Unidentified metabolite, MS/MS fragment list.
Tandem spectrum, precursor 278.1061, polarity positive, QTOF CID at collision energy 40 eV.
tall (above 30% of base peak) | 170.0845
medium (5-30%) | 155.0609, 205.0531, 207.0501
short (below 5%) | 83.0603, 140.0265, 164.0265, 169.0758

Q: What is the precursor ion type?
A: [M+H]+
Q: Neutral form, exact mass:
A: 277.0982
Q: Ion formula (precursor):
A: C14H17ClN3O+
Q: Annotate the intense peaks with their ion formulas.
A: 205.0531 C11H10ClN2+, 170.0845 C11H10N2+, 155.0609 C10H7N2+
Q: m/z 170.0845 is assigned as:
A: C11H10N2+
Q: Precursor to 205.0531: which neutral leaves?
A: C3H7NO
Q: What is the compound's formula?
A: C14H16ClN3O
Q: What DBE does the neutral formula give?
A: 8
Q: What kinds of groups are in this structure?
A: amide; benzene ring; imidazole; aryl chloride
Q: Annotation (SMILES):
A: CCC(=O)NC(c1ccc(Cl)cc1)c1nccn1C
